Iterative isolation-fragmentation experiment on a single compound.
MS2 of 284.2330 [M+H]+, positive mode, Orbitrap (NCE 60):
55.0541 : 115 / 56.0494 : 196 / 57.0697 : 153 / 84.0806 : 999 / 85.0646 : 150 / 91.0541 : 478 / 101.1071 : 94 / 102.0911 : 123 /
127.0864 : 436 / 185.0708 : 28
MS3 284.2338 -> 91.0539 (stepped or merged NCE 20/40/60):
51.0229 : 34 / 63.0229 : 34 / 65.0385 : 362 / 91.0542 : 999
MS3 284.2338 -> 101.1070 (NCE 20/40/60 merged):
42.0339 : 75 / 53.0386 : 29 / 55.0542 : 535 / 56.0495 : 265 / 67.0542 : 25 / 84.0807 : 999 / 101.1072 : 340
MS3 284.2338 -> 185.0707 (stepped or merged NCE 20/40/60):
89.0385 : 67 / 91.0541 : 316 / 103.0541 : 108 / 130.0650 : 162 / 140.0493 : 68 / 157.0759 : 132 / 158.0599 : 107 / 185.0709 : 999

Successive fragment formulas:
C15H30N3O2+ -(C10H17NO2)-> C5H13N2+
Q: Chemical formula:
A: C15H29N3O2
Q: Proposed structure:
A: CC(C)(C)N1CCC(NC(=O)NCC2CCCO2)CC1
